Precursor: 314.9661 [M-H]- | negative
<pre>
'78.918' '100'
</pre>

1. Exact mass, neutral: 315.9735
2. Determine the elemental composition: C15H9BrO3
3. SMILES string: O=C(c1ccc(Br)cc1)c1coc2ccc(O)cc12
4. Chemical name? (4-bromophenyl)(5-hydroxy-1-benzofuran-3-yl)methanone
5. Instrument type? Orbitrap ID-X
6. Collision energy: NCE 60
